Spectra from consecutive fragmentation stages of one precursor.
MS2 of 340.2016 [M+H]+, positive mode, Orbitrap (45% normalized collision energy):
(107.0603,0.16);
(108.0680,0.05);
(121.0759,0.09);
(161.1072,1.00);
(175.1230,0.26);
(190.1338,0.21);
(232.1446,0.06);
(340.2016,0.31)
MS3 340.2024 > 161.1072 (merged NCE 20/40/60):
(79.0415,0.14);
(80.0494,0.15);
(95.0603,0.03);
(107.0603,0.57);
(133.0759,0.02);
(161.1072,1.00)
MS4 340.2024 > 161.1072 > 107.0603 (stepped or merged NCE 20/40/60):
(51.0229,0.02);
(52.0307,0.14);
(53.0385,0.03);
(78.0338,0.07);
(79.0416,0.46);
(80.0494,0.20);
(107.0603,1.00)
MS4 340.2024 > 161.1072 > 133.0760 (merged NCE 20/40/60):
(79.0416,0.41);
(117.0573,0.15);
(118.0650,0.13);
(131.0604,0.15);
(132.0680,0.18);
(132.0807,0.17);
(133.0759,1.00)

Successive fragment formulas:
C20H26N3O2+ -(C10H13NO2)-> C10H13N2+ -(C4H6)-> C6H7N2+
C20H26N3O2+ -(C10H13NO2)-> C10H13N2+ -(C2H4)-> C8H9N2+
{"formula": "C20H25N3O2", "smiles": "Cc1ccccc1OCC(=O)NCC1CCN(c2ccncc2)CC1"}
